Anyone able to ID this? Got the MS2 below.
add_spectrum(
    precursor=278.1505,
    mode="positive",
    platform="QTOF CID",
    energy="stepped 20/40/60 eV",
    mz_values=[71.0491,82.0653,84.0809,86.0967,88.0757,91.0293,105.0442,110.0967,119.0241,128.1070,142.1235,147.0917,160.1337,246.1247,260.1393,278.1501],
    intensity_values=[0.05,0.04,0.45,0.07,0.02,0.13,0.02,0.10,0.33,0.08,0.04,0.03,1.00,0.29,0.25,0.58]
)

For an [M+H]+ ion, the uncharged species has mass 278.1505 - 1.0073 = 277.1432 Da.
11 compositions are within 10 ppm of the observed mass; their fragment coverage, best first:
C14H19N3O3 +2.1 ppm, 100%
C8H20N7O2P +5.8 ppm, 84%
C11H20FN3O4 -2.0 ppm, 82%
C12H24NO4P -3.9 ppm, 74%
Chosen: C14H19N3O3. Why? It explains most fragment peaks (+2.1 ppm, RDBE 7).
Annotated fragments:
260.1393 C14H18N3O2+, loss of water (H2O)
246.1247 C13H16N3O2+, loss of methanol (CH4O)
160.1337 C8H18NO2+, loss of C6H2N2O
128.1070 C7H14NO+, loss of C7H6N2O2
119.0241 C6H3N2O+, loss of C8H17NO2
110.0967 C7H12N+, loss of C7H8N2O3
91.0293 C5H3N2+, loss of C9H17NO3
86.0967 C5H12N+, loss of C9H8N2O3
84.0809 C5H10N+, loss of C9H10N2O3
Output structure COCC1CN(C(=O)c2cc(C#N)c[nH]2)CC(C)(C)O1, formula C14H19N3O3.
Exact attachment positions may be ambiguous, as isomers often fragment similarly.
